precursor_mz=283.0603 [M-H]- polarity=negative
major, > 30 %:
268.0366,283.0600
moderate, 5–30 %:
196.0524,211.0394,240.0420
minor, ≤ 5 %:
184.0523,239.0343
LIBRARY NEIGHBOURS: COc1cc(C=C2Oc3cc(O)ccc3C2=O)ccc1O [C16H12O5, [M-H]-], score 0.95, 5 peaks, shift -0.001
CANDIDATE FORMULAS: C10H13N4O4P (+0.5 ppm), C16H12O5 (-3.2 ppm), C7H14FN4O5P (-3.5 ppm); 22 CHNOPSFCl formulas within 5 ppm
FORMULA: C16H12O5
FRAGMENTS: 268.0366 C15H8O5-, 240.0420 C14H8O4-, 239.0343 C14H7O4-
CLASS: Isoflav-2-enes
NP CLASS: Shikimates and Phenylpropanoids; Isoflavonoids
SMILES: COc1cc2c(=O)c(-c3ccc(O)cc3)coc2cc1O
NAME: Glycitein
REPORTED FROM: Pueraria montana, Glycine max, Trifolium pratense
INSTRUMENT: Orbitrap ID-X
COLLISION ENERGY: merged NCE 20/30/60
